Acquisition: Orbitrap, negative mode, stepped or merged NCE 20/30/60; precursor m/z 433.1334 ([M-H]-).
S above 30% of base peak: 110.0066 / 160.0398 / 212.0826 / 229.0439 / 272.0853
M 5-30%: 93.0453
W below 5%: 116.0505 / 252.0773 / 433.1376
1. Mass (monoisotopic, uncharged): 434.1413
2. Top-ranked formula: C23H22N4O3S
3. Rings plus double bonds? 15
4. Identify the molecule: N-PHENYL-6-({2-[2-(PHENYLFORMAMIDO)ACETAMIDO]ETHYL}SULFANYL)PYRIDINE-3-CARBOXAMIDE
5. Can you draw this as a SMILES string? O=C(CNC(=O)c1ccccc1)NCCSc1ccc(C(=O)Nc2ccccc2)cn1
